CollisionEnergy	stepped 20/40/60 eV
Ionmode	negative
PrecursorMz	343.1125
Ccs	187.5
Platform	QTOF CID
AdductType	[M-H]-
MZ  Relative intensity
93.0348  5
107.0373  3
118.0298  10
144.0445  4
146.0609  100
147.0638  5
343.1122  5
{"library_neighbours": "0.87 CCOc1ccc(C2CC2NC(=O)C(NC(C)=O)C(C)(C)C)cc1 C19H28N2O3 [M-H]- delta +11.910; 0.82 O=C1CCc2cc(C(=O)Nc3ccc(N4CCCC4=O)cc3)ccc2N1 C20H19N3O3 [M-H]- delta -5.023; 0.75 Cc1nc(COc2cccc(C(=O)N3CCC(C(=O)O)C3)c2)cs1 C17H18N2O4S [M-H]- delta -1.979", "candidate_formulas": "C18H20N2O3S (+0.9 ppm), C21H16F4 (+2.8 ppm), C12H25ClN2O5S (+7.3 ppm); 81 CHNOPSFCl formulas within 10 ppm", "formula": "C18H20N2O3S", "fragments": "146.0609 C9H8NO-, 144.0445 C9H6NO-, 118.0298 C7H4NO-", "rdbe": "10", "smiles": "Cc1cccc(CS(=O)(=O)NCC(C)c2nc3ccccc3o2)c1"}
